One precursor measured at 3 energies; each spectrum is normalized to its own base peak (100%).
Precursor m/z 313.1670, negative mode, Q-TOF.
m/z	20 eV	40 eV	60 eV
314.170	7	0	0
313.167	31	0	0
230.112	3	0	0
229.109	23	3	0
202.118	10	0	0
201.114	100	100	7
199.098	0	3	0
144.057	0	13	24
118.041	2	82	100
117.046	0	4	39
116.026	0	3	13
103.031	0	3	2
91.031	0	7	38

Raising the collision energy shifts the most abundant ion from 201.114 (C11H13N4-) to 118.041 (C6H4N3-).
{"adduct": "[M-H]-", "formula": "C17H22N4O2", "smiles": "C1CN(C(=O)C(C)(O)C2CC2)CCC1Nc1ccc(C#N)cn1"}
